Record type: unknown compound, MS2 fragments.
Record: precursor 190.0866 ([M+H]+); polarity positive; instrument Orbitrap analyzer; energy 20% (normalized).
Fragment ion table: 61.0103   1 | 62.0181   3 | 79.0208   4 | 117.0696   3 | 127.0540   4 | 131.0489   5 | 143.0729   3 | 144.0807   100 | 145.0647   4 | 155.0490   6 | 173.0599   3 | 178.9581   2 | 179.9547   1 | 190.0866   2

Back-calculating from [M+H]+, 190.0866 - 1.0073 yields a neutral mass of 189.0793 Da.
5 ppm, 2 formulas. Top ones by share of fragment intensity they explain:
C11H11NO2 +1.8 ppm, 88%
C8H12FNO3 -4.2 ppm, 0%
m/z 144.0807 is explained by C11H11NO2 as C10H10N+; no subformula of C8H12FNO3 matches it.
Going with C11H11NO2 here - most fragments fit it, +1.8 ppm off, RDBE 7.
Consistent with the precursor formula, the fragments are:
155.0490 C11H7O+, loss of H5NO
145.0647 C10H9O+, loss of CH3NO
144.0807 C10H10N+, loss of formic acid (or H2O + CO) (CH2O2)
131.0489 C9H7O+, loss of C2H5NO
127.0540 C10H7+, loss of CH5NO2
117.0696 C9H9+, loss of C2H3NO2
These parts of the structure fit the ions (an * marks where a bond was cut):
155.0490 *C(=O)C(*)Cc1ccc(C#C)cc1
144.0807 *C(N)Cc1ccc(C#C)cc1
127.0540 *C(*)Cc1ccc(C#C)cc1
117.0696 *Cc1ccc(C#C)cc1
Match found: C11H11NO2 / C#Cc1ccc(CC(N)C(=O)O)cc1
